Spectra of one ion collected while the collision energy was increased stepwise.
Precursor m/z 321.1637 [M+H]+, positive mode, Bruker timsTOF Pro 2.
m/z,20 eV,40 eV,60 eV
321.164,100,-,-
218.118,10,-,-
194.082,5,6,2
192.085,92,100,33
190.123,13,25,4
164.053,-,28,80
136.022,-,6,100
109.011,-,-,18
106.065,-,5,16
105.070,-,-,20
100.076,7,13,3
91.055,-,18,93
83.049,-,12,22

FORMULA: C17H24N2O2S
SMILES: O=C(NCC1CCCO1)C(c1ccccc1)N1CCSCC1
